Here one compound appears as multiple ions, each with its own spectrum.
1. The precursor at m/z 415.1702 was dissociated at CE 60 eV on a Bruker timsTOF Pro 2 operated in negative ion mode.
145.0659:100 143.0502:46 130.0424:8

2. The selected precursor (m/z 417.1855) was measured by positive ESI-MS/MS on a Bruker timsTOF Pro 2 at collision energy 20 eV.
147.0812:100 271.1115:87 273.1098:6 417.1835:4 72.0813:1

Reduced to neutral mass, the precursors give 416.1775 from 415.1702 as [M-H]-; 416.1782 from 417.1855 as [M+H]+.
1. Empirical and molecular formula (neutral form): C22H28N2O4S
2. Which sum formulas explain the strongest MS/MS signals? from the [M+H]+ precursor, 147.0812 C10H11O+
3. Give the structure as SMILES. CCN(CC)S(=O)(=O)c1cc(C(=O)NC2CCCc3c(O)cccc32)ccc1C
